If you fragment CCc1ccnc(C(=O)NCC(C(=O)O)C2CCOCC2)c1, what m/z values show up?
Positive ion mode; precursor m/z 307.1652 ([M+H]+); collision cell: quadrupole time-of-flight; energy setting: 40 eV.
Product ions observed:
65.0384:21[C5H5+] 67.0543:91[C5H7+] 77.0386:80[C6H5+] 79.0542:61[C6H7+] 81.0700:62[C6H9+] 83.0494:22[C5H7O+] 91.0544:59[C7H7+] 93.0699:73[C7H9+] 95.0493:999[C6H7O+] 97.0652:91[C6H9O+] 106.0654:961[C7H8N+] 111.0802:30[C7H11O+] 124.0767:20[C7H10NO+] 134.0606:412[C8H8NO+] 139.0772:28[C8H11O2+] 163.0872:297[C9H11N2O+]
Collision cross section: 175.9
